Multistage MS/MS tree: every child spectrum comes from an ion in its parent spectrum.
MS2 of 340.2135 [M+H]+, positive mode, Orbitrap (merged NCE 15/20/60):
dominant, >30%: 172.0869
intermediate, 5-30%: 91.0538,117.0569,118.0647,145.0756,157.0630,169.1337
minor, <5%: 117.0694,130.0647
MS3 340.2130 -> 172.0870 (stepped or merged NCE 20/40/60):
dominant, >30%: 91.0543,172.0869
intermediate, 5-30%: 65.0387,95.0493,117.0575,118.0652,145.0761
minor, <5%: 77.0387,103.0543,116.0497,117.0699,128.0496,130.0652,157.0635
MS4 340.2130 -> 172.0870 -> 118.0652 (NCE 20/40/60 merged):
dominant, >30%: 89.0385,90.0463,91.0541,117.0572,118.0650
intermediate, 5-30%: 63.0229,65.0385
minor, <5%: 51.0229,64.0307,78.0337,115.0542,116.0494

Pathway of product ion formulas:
C19H26N5O+ -(C9H16N2O)-> C10H10N3+ -(C2H2N2)-> C8H8N+
formula	C19H25N5O
smiles	CC(NCCCC1(C#N)CCOCC1)c1ccc(-n2cncn2)cc1
